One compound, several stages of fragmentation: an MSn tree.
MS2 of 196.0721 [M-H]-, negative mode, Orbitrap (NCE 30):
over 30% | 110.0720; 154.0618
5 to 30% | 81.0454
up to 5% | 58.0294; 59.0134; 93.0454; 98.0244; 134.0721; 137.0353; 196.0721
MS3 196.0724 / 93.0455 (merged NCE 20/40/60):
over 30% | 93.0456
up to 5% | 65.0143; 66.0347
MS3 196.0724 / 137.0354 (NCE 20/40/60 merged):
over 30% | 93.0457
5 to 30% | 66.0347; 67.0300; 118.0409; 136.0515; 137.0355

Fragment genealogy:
C8H10N3O3-, minus C3H5NO3 gives C5H5N2-
C8H10N3O3-, minus C2H5NO gives C6H5N2O2-
1. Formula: C8H11N3O3
2. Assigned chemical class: Organic acids and derivatives > Carboxylic acids and derivatives > Amino acids, peptides, and analogues
3. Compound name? N-Acetyl-L-histidine
4. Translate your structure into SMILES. CC(=O)NC(Cc1cnc[nH]1)C(=O)O
5. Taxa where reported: Caenorhabditis elegans
